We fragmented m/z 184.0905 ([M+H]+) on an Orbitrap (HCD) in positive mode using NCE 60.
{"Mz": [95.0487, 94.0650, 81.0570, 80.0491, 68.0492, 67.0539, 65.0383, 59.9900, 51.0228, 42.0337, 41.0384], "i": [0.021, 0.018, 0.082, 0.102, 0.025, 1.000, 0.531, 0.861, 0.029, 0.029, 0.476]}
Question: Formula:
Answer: C8H13N3S
Question: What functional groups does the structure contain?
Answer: tertiary amine, alkyne
Question: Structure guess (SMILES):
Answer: C#CC(C)(C)N1CNC(=S)NC1
